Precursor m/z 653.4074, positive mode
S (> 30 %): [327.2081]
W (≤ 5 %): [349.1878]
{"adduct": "[2M+H]+", "formula": "C20H26N2O2", "instrument": "Bruker timsTOF Pro 2", "collision_energy": "20 eV", "ccs": "259.5"}
